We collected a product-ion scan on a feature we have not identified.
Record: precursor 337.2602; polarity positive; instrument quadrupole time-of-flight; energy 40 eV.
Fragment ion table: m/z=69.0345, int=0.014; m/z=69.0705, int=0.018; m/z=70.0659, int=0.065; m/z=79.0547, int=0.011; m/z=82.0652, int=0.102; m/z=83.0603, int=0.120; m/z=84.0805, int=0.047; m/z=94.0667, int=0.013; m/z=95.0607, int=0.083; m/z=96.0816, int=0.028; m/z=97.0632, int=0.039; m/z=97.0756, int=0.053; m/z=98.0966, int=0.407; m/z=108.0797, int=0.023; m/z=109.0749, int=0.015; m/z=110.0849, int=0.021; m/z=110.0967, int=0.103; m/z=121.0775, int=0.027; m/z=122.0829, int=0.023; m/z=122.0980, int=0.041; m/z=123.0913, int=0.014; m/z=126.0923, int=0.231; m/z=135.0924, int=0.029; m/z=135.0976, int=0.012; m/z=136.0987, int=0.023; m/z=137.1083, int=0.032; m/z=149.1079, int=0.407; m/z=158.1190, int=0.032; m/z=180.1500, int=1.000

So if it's [M+H]+, the molecule itself is 337.2602 - 1.0073 = 336.2529 Da.
13 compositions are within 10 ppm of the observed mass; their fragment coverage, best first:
C18H32N4O2 +1.2 ppm, 98%
C14H28N10 +9.2 ppm, 89%
C16H37N2O3P -3.7 ppm, 54%
C18H32N4O2 explains m/z 126.0923 as C7H12NO+, a fragment for which C14H28N10 has no subformula.
Best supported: C18H32N4O2, mass error +1.2 ppm, RDBE 5.
Interpretation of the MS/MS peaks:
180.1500 C10H18N3+, loss of C8H15NO2
149.1079 C9H13N2+, loss of C9H20N2O2
126.0923 C7H12NO+, loss of C11H21N3O
110.0967 C7H12N+, loss of C11H21N3O2
98.0966 C6H12N+, loss of C12H21N3O2
95.0607 C5H7N2+, loss of C13H26N2O2
83.0603 C4H7N2+, loss of C14H26N2O2
82.0652 C5H8N+, loss of C13H25N3O2
70.0659 C4H8N+, loss of C14H25N3O2
Top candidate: [(4-methoxyoxan-4-yl)methyl]({[(2R,3S)-1-methyl-2-(1-methyl-1H-imidazol-5-yl)piperidin-3-yl]methyl})amine, C18H32N4O2, SMILES COC1(CNCC2CCCN(C)C2c2cncn2C)CCOCC1
